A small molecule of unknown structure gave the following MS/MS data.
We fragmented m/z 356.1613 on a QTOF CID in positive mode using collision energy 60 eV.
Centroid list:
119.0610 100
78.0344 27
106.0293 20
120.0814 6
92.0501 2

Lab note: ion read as [M+H]+, so M = 356.1613 - 1.0073 = 355.1540 Da.
Elemental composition C19H21N3O4 (+2.3 ppm, RDBE 11), picked from 58 formulas within 10 ppm.
Identify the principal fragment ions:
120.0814 C8H10N+, loss of C11H12N2O4
119.0610 C7H7N2+, loss of C12H15NO4
106.0293 C6H4NO+, loss of C13H18N2O3
78.0344 C5H4N+, loss of C14H18N2O4
Substructure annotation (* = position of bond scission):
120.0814 *Cc1ccc(N(*)C)cc1
106.0293 *C(=O)c1ccncc1
78.0344 *c1ccncc1
Solution: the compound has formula C19H21N3O4 and SMILES CN(C(=O)c1ccncc1)c1ccc(CNC(=O)C(C)(C)C(=O)O)cc1.
